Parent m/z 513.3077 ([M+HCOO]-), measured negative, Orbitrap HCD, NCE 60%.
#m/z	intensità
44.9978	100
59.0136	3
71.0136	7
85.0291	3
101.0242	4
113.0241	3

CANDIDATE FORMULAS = C27H40N4O3 (-1.2 ppm), C26H44O7 (+1.7 ppm), C27H43ClF2N2 (+2.6 ppm), C25H45N2O4P (-4.7 ppm); 36 CHNOPSFCl formulas within 5 ppm
FORMULA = C26H44O7
RDBE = 5
CLASS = Terpene glycosides
NP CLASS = Terpenoids; Diterpenoids
SMILES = CC1(O)CC23CCC4C(C)(C)C(OC5OC(CO)C(O)C(O)C5O)CCC4(C)C2CCC1C3
